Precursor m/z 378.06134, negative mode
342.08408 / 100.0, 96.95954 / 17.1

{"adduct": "[M+Cl]-", "formula": "C13H15F2N5O2S", "neutral_losses": "ClH (hydrogen chloride) to 342.08408", "smiles": "C(F)(F)c1cccc(S(=O)(=O)N2CCN(c3ncn[nH]3)CC2)c1", "instrument": "Orbitrap ID-X", "collision_energy": "NCE 20"}
